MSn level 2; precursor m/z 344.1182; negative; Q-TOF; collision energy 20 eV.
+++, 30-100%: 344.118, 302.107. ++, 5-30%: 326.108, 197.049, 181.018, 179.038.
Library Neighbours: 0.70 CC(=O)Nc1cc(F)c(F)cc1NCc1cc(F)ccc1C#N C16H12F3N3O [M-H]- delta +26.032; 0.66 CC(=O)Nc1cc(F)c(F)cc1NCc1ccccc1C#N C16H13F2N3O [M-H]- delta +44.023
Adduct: [M-H]-
Formula: C18H20ClN3O2
Precursor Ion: C18H19ClN3O2-
Fragments: 326.108 C18H17ClN3O-; 302.107 C16H17ClN3O-; 197.049 C9H10ClN2O-; 181.018 C8H6ClN2O-; 179.038 C9H8ClN2-
Neutral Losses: H2O (water) to 326.108, C2H2O (ketene) to 302.107
Smiles: CC(=O)Nc1ccc(Cl)cc1NCC(=O)NC(C)c1ccccc1
